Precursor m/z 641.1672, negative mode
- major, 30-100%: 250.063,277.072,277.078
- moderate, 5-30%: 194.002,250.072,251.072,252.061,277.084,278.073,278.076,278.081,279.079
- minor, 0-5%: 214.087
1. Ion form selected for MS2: [2M-H]-
2. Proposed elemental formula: C15H16ClN3O3
3. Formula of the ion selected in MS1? C30H31Cl2N6O6-
4. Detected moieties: amide, phenol, benzene ring, piperidine, aryl chloride
5. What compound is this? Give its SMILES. Clc1cc(O)ccc1CC(=O)N1CCCCC1c1ncon1
6. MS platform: Bruker timsTOF Pro 2
7. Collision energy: 40 eV
8. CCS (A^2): 240.5
